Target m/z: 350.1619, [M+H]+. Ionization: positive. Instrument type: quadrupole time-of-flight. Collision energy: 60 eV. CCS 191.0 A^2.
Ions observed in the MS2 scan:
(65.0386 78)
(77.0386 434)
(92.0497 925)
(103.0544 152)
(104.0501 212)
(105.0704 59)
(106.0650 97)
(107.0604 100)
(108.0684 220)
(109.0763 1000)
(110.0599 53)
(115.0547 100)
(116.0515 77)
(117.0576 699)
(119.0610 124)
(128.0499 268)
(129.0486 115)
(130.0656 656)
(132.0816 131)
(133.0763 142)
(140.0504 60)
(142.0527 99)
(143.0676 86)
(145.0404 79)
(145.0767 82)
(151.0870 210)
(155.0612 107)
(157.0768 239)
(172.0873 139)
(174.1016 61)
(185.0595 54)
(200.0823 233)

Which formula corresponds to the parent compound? C19H19N5O2
Tentative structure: CC(=O)Nc1ccc(NC(=O)Nc2nn(-c3ccccc3)cc2C)cc1
